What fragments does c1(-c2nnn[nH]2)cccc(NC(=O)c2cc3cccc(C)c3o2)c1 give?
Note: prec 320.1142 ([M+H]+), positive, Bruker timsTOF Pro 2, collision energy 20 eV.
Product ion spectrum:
105.070 | 7% <C8H9+>; 132.056 | 5%; 133.065 | 27% <C9H9O+>
159.044 | 44% <C10H7O2+>; 160.050 | 27%; 292.109 | 100%
320.114 | 16% <C17H14N5O2+>
